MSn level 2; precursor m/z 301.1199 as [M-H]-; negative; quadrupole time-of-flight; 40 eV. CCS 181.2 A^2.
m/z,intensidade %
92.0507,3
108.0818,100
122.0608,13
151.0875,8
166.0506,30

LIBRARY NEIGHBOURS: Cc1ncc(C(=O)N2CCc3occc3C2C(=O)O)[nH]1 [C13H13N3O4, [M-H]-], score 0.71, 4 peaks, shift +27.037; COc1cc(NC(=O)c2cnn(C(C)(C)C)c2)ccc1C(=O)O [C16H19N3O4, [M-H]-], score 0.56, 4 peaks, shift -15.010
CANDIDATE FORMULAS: C16H18N2O4 (+1.7 ppm), C12H25F2O2PS (-3.0 ppm), C13H22ClF3O2 (+3.8 ppm), C10H20F2N2O6 (-5.8 ppm), C8H23ClN6O2S (-6.6 ppm); 41 CHNOPSFCl formulas within 10 ppm
FORMULA: C16H18N2O4
PRECURSOR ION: C16H17N2O4-
FRAGMENTS: 166.0506 C8H8NO3-, 151.0875 C8H11N2O-, 122.0608 C7H8NO-, 108.0818 C7H10N-, 92.0507 C6H6N-
NAME: 5-[2-(propan-2-yl)-1H-pyrrole-3-carbonyl]-4H,5H,6H,7H-furo[3,2-c]pyridine-4-carboxylic acid
SMILES: CC(C)c1[nH]ccc1C(=O)N1CCc2occc2C1C(=O)O
